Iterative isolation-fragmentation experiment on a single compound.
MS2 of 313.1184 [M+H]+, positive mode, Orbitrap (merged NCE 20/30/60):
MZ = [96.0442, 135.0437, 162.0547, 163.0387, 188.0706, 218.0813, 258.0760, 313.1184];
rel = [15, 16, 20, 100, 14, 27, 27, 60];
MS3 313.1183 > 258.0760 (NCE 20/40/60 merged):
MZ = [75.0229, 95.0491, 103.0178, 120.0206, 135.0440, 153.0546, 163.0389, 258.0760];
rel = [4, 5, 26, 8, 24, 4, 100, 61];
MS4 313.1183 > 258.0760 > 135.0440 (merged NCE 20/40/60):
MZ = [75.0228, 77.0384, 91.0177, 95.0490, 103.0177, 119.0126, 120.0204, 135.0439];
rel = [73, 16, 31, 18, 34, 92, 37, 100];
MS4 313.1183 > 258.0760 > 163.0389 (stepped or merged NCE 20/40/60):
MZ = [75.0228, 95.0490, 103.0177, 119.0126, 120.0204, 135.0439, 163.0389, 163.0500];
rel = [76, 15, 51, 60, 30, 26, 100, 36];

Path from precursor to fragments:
C17H17N2O4+ -(C3H5N)-> C14H12NO4+ -(C6H5NO2)-> C8H7O2+
C17H17N2O4+ -(C3H5N)-> C14H12NO4+ -(C5H5NO)-> C9H7O3+
Formula	C17H16N2O4
Smiles	O=C(OC)c1ccc(C(=O)N2CC(Oc3cccnc3)C2)cc1
Name	methyl 4-[3-(pyridin-3-yloxy)azetidine-1-carbonyl]benzoate
